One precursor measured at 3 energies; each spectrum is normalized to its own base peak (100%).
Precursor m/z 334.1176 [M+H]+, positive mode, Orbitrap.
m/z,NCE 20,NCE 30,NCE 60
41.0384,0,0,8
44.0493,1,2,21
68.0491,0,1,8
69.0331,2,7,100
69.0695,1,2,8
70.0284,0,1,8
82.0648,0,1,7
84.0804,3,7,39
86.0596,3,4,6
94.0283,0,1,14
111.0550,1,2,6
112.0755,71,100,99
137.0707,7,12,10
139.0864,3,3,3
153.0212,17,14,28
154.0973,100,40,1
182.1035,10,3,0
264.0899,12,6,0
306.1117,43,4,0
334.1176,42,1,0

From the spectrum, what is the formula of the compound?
C14H16ClN7O
Translate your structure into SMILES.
c1c(Cl)ccc2c1ncn2CCNC(=O)CCCn1cnnn1
